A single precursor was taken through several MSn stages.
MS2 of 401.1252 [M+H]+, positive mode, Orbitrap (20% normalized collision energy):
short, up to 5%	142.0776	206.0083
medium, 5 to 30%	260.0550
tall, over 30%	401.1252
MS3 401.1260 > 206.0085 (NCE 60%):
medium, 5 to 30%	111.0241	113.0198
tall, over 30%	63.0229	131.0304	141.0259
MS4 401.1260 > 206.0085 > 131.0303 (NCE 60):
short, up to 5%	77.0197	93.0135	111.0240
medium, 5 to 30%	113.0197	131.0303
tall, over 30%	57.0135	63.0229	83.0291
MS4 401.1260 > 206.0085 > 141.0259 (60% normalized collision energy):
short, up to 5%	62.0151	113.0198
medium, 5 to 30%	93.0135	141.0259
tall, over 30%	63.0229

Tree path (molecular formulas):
C17H20F3N4O2S+ -(C10H14FN3)-> C7H6F2NO2S+
Question: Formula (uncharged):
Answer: C17H19F3N4O2S
Question: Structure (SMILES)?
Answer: Fc1cc(F)cc(S(=O)(=O)N2CCCC(N(C)c3ncnc(C)c3F)C2)c1
